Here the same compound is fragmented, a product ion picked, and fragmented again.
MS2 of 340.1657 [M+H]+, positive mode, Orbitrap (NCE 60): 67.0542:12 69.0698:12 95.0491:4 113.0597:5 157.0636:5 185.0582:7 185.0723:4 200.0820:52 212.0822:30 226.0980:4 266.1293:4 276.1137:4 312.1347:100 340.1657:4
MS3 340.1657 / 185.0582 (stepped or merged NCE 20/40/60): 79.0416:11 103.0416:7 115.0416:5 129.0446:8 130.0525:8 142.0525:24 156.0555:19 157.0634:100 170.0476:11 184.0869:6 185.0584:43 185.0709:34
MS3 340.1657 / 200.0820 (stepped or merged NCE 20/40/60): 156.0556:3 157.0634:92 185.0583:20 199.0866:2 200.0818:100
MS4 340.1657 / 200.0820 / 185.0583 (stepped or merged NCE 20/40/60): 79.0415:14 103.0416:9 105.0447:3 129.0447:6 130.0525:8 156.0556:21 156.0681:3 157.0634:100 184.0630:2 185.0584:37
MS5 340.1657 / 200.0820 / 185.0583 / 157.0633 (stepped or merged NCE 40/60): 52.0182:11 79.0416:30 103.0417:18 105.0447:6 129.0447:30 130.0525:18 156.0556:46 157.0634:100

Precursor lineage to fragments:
C19H22N3O3+, minus C9H15O2 gives C10H7N3O+
C19H22N3O3+, minus C8H12O2 gives C11H10N3O+, minus CH3 gives C10H7N3O+, minus CO gives C9H7N3+
formula: C19H21N3O3
smiles: CCOC(=O)C1CCN(c2c(C#N)cnc3cc(OC)ccc23)CC1
